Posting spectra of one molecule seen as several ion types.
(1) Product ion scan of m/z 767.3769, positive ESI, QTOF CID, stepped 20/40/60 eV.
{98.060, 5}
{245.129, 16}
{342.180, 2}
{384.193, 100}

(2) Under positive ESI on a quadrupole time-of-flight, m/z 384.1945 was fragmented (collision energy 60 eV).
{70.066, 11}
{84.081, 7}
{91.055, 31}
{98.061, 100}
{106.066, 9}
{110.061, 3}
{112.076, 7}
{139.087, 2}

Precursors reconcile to 383.1848 from 767.3769 as [2M+H]+, 383.1872 from 384.1945 as [M+H]+.
formula: C21H25N3O4
fragments: from the [M+H]+ precursor, 106.066 C7H8N+, 98.061 C5H8NO+, 91.055 C7H7+, 84.081 C5H10N+, 70.066 C4H8N+
smiles: CC(=O)N1CCC(C(=O)N2CCCC3C(=O)N(Cc4ccccc4)C(=O)C32)C1
name: (4aR,7aS)-1-(1-acetylpyrrolidine-3-carbonyl)-6-benzyl-octahydro-1H-pyrrolo[3,4-b]pyridine-5,7-dione
